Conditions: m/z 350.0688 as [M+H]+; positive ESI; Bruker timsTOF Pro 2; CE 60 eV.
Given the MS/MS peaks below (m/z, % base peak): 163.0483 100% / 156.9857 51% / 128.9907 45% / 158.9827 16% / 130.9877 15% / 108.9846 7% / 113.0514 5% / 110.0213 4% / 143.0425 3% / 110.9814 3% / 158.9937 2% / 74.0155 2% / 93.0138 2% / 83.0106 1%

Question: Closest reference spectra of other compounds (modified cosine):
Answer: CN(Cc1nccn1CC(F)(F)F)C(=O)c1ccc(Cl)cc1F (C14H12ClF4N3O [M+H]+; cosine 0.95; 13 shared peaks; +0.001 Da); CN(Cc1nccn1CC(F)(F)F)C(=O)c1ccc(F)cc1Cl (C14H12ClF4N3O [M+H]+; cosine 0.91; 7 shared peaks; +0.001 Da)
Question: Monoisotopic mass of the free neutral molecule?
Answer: 349.0605
Question: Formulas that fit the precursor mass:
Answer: C14H12ClF4N3O (+2.9 ppm), C10H19ClF2N3O2PS (+6.6 ppm), C9H15ClF3N5O2S (+8.1 ppm), C15H16N3O3PS (-10.0 ppm); 100 CHNOPSFCl formulas within 10 ppm
Question: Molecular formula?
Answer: C14H12ClF4N3O
Question: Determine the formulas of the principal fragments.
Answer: 163.0483 C6H6F3N2+; 156.9857 C7H3ClFO+; 128.9907 C6H3ClF+; 113.0514 C5H6FN2+
Question: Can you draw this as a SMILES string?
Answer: CN(Cc1nccn1CC(F)(F)F)C(=O)c1cc(Cl)ccc1F
Question: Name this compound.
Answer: 5-chloro-2-fluoro-N-methyl-N-{[1-(2,2,2-trifluoroethyl)-1H-imidazol-2-yl]methyl}benzamide
